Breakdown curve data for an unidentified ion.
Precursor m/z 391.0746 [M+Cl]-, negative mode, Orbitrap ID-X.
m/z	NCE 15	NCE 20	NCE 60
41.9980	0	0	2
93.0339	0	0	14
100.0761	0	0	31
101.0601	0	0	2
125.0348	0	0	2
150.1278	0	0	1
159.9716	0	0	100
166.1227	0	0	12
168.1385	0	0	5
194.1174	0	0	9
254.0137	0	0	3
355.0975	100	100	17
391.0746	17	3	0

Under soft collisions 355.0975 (C17H21Cl2N2O2-) leads; under hard collisions 159.9716 (C6H4Cl2N-) leads.
Empirical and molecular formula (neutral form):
C17H22Cl2N2O2
Structural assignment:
CC(C)(C)C(=O)N1CCC(C(=O)Nc2ccc(Cl)c(Cl)c2)CC1
Which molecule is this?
N-(3,4-dichlorophenyl)-1-(2,2-dimethylpropanoyl)piperidine-4-carboxamide
